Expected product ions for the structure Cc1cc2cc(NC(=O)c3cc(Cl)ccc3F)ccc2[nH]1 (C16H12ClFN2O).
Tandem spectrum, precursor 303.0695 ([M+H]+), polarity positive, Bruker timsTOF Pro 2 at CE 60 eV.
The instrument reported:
**Intense** 128.991
**Moderate** 108.984,103.055,145.077,133.053,130.066
**Faint** 118.066,77.039,74.015,104.052,93.014
